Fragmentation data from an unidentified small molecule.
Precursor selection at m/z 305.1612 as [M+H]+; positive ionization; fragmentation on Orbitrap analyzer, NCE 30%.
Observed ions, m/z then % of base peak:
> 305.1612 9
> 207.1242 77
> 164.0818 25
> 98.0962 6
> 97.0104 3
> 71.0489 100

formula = C15H20N4O3
rdbe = 8
smiles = Cc1cncc(C(=O)N2CCN(C(=O)C3CCCO3)CC2)n1
